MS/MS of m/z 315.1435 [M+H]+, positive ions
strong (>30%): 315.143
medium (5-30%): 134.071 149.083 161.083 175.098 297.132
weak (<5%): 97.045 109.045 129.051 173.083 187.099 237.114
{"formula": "C14H17F3N4O", "fragments": "297.132 C14H16F3N4+, 175.098 C9H11N4+, 149.083 C7H9N4+", "neutral_losses": "H2O (water) to 297.132", "smiles": "Cc1nnc(N2CCCC(O)(C(F)(F)F)CC2)c(C#N)c1C", "instrument": "Bruker timsTOF Pro 2", "collision_energy": "20/40/60 eV combined", "ccs": "165.3"}
